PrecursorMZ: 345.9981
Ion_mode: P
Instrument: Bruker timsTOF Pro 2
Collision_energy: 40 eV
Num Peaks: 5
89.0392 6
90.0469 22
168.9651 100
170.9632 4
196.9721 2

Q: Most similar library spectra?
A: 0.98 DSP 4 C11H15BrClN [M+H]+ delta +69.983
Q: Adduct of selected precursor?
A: [M+H]+
Q: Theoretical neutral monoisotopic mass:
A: 344.9895
Q: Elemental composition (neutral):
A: C10H12BrN5O2S
Q: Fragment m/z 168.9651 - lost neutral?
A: C3H7N5O2S
Q: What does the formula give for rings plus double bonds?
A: 7
Q: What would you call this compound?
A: 3-bromo-2-methyl-N-[(2-methyl-2H-1,2,3,4-tetrazol-5-yl)methyl]benzene-1-sulfonamide
Q: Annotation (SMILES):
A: Cc1c(Br)cccc1S(=O)(=O)NCc1nnn(C)n1
